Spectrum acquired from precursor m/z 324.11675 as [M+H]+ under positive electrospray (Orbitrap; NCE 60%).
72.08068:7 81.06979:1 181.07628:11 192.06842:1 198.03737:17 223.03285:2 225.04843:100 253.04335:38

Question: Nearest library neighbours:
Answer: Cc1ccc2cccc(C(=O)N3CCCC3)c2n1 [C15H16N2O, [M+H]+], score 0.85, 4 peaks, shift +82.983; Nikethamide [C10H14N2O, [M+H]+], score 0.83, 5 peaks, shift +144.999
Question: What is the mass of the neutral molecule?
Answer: 323.1092
Question: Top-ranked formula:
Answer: C18H17N3OS
Question: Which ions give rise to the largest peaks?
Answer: 253.04335 C14H9N2OS+, 225.04843 C13H9N2S+, 72.08068 C4H10N+
Question: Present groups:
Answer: amide, benzene ring, pyridine, pyrrolidine, thiophene
Question: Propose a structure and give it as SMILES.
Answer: Nc1c(C(=O)N2CCCC2)sc2nc(-c3ccccc3)ccc12
